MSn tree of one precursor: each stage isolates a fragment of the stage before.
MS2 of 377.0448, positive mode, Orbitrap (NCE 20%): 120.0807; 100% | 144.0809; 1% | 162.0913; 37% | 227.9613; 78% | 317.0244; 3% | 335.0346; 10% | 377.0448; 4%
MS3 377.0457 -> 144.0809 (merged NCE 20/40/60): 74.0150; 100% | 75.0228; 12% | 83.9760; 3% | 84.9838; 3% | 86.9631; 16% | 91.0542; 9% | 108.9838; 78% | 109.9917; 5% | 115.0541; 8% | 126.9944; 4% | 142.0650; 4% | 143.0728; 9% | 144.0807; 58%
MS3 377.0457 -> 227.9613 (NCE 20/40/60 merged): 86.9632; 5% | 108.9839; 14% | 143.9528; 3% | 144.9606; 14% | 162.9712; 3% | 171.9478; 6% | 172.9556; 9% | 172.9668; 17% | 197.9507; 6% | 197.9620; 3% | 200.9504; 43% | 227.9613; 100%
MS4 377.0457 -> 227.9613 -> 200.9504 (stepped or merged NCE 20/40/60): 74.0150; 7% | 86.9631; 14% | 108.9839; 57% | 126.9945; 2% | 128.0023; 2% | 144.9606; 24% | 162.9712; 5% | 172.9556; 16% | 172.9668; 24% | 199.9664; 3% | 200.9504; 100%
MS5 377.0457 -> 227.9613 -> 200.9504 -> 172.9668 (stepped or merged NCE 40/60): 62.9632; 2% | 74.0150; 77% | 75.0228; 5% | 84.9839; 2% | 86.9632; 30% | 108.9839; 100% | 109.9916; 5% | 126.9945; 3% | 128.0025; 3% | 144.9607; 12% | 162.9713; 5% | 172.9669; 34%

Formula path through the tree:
C18H15Cl2N2O3+ -(C8H5Cl2NO3)-> C10H10N+
C18H15Cl2N2O3+ -(C9H11NO)-> C9H4Cl2NO2+ -(CHN)-> C8H3Cl2O2+
ADDUCT: [M+H]+
FORMULA: C18H14Cl2N2O3
NAME: N-[(5,6-dichloro-1,3-dioxo-1,3-dihydro-2H-isoindol-2-yl)methyl]-N-(2-methylphenyl)acetamide
SMILES: CC(=O)N(CN1C(=O)c2cc(Cl)c(Cl)cc2C1=O)c1ccccc1C
